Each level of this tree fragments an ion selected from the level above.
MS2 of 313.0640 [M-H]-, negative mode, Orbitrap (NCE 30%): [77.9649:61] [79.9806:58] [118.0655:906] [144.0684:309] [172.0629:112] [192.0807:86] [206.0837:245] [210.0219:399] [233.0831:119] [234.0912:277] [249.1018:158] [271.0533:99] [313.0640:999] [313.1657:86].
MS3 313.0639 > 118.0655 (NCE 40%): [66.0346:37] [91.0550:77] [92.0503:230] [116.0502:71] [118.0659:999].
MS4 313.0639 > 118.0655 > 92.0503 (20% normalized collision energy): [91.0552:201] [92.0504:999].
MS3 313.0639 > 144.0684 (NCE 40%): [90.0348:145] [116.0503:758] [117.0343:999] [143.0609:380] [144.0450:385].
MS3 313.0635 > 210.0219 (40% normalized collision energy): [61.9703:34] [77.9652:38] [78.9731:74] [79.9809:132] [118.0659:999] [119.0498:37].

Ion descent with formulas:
C16H13N2O3S- -(C8H5NO3S)-> C8H8N- -(C2H2)-> C6H6N-
Formula: C16H14N2O3S
Name: Valdecoxib
Smiles: S(N)(=O)(=O)c1ccc(-c2c(-c3ccccc3)noc2C)cc1
